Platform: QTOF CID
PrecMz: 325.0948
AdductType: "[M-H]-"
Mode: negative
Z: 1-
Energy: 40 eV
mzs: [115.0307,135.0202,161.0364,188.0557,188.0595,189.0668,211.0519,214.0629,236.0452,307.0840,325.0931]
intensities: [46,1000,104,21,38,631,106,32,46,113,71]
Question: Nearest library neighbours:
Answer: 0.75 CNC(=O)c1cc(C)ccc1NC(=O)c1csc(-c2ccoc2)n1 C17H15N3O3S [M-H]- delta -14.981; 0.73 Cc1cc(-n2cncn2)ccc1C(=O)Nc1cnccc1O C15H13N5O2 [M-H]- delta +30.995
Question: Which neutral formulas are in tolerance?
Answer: C16H14N4O4 (+1.8 ppm), C15H19ClN2O4 (-3.9 ppm), C9H19N4O7P (+9.0 ppm); 62 CHNOPSFCl formulas within 10 ppm
Question: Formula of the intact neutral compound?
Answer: C16H14N4O4
Question: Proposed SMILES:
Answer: CCn1c(=O)[nH]c2cc(C(=O)Nc3cccnc3O)ccc2c1=O
